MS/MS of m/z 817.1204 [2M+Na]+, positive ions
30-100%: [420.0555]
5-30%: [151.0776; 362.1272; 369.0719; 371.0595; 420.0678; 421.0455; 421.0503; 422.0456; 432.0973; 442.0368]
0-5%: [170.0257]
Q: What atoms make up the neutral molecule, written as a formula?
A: C17H19NO6S2
Q: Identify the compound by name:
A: 4-(4,5-dimethoxy-2-methylbenzenesulfonamido)-3-(methylsulfanyl)benzoic acid
Q: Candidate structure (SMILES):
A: COc1cc(C)c(S(=O)(=O)Nc2ccc(C(=O)O)cc2SC)cc1OC
Q: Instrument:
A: Bruker timsTOF Pro 2
Q: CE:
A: 60 eV
Q: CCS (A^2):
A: 269.7
